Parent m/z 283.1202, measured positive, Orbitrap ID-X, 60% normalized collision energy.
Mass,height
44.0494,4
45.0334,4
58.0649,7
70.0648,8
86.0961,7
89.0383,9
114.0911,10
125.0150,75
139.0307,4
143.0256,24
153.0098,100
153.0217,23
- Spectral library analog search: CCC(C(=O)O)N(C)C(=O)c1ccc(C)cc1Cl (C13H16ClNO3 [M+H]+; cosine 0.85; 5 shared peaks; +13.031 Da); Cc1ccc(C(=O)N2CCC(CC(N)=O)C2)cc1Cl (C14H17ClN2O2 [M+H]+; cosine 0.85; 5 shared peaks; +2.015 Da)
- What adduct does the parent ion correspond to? [M+H]+
- Neutral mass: 282.1135
- Candidate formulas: C12H15FN4O3 (+0.4 ppm), C8H14N10S (+2.0 ppm), C14H19ClN2O2 (-2.1 ppm); 13 CHNOPSFCl formulas within 5 ppm
- Identify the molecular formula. C14H19ClN2O2
- Major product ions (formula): 153.0098 C8H6ClO+, 125.0150 C7H6Cl+, 114.0911 C6H12NO+, 89.0383 C7H5+, 86.0961 C5H12N+, 70.0648 C4H8N+, 58.0649 C3H8N+, 44.0494 C2H6N+
- Which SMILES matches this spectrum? Cc1ccc(C(=O)NCC2CN(C)CCO2)cc1Cl
